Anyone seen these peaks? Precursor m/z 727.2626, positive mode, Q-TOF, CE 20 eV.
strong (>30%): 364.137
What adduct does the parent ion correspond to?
[2M+H]+
Exact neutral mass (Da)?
363.1282
Q: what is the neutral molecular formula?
C19H19F2NO4
Proposed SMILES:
COc1ccccc1CC(=O)N(CCC(=O)O)Cc1cccc(F)c1F
